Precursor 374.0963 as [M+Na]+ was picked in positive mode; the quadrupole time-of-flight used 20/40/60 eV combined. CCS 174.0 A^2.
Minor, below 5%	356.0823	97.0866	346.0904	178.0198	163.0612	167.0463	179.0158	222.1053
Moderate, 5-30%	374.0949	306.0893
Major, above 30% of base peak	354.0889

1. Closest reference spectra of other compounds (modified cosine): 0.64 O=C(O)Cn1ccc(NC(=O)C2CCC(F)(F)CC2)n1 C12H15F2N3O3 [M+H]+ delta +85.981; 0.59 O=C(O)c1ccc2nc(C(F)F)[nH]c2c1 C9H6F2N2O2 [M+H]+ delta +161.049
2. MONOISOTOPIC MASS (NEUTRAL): 351.1064
3. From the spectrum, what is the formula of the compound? C13H19F2N3O4S
4. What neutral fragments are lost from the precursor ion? H2O (water) to 356.0823, FH (hydrogen fluoride) to 354.0889
5. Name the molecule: 1-{[4-(difluoromethyl)-1,3-dimethyl-1H-pyrazol-5-yl]sulfonyl}-3-methylpiperidine-2-carboxylic acid
6. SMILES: Cc1nn(C)c(S(=O)(=O)N2CCCC(C)C2C(=O)O)c1C(F)F
